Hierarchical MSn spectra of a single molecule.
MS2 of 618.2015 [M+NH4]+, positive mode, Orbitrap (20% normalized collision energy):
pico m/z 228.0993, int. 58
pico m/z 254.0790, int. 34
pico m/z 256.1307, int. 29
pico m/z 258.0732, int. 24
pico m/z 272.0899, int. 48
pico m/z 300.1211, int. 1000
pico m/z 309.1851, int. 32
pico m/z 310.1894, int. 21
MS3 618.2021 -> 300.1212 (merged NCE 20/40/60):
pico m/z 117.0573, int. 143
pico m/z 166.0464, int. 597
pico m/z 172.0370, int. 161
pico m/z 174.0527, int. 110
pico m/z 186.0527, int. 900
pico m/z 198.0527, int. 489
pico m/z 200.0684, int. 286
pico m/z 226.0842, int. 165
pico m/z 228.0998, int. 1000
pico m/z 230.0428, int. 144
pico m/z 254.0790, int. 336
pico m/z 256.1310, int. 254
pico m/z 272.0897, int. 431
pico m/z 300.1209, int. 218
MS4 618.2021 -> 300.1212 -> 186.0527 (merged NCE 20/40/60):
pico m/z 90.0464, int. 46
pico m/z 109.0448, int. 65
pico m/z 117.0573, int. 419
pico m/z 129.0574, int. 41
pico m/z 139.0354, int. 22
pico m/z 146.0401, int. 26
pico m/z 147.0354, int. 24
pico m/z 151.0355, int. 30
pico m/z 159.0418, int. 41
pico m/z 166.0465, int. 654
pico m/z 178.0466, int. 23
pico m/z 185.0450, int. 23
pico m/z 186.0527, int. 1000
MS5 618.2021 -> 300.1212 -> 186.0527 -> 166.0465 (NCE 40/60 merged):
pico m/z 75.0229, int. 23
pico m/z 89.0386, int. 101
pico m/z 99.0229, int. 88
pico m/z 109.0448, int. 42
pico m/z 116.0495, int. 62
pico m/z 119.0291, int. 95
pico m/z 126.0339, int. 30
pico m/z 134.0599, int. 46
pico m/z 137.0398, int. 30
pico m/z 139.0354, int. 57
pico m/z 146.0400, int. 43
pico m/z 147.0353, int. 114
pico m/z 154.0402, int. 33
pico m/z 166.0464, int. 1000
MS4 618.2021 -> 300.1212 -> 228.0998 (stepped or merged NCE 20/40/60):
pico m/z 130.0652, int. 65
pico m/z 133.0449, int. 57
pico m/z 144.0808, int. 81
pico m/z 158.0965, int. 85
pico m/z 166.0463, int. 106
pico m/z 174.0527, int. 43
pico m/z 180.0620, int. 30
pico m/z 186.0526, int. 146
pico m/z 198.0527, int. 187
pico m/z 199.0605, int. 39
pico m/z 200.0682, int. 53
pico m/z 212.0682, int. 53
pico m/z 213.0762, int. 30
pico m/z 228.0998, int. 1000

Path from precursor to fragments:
C26H29F9N3O4+ -(C11H12F6N2O2)-> C15H17F3NO2+ -(C6H10O2)-> C9H7F3N+ -(FH)-> C9H6F2N+
C26H29F9N3O4+ -(C11H12F6N2O2)-> C15H17F3NO2+ -(C3H4O2)-> C12H13F3N+
Neutral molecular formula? C26H25F9N2O4
Proposed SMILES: C(c1cc(C(F)(F)F)cc(C(F)(F)F)c1)N(C(=O)OC)C1CC(CC)N(C(=O)OCC)c2ccc(C(F)(F)F)cc21
Which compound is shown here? Torcetrapib
